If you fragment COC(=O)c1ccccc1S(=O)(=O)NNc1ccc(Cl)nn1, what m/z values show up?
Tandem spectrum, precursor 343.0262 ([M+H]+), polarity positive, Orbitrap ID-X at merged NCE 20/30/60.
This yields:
52.018 : 208,
72.984 : 165,
79.029 : 104,
87.995 : 250,
95.049 : 61,
109.010 : 40,
115.005 : 49,
135.044 : 153,
143.012 : 999,
144.020 : 357,
151.992 : 90,
153.000 : 152,
183.011 : 473,
199.006 : 299,
311.000 : 107,
343.026 : 104
